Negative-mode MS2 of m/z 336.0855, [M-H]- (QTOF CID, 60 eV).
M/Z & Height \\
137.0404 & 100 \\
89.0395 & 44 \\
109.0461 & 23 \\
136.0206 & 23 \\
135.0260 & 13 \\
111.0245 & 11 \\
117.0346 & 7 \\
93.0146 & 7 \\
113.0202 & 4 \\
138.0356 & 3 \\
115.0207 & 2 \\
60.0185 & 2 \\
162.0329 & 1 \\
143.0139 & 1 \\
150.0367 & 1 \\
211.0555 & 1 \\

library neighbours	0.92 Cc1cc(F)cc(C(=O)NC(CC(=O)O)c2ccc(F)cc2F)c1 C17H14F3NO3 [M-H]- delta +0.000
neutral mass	337.0926
candidate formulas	C11H22ClF2NO4S (+0.5 ppm), C17H14F3NO3 (+0.6 ppm), C10H11F4N7O2 (+5.2 ppm), C15H13F6NO (+7.8 ppm), C15H16FN3O3S (+9.3 ppm); 82 CHNOPSFCl formulas within 10 ppm
formula	C17H14F3NO3
fragments	137.0404 C8H6FO-, 136.0206 C7H3FNO-, 117.0346 C8H5O-, 109.0461 C7H6F-, 89.0395 C7H5-
smiles	Cc1c(F)cccc1C(=O)NC(CC(=O)O)c1ccc(F)cc1F
